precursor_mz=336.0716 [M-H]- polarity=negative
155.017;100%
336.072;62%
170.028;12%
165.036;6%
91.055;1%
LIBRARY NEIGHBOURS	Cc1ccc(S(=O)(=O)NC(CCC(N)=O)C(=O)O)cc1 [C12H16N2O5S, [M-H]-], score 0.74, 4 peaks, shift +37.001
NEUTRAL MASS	337.0784
FORMULA	C16H16FNO4S
SMILES	Cc1ccc(S(=O)(=O)NC(Cc2ccc(F)cc2)C(=O)O)cc1
NAME	3-(4-fluorophenyl)-2-(4-methylbenzenesulfonamido)propanoic acid
INSTRUMENT	Bruker timsTOF Pro 2
COLLISION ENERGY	20 eV
CCS	177.1
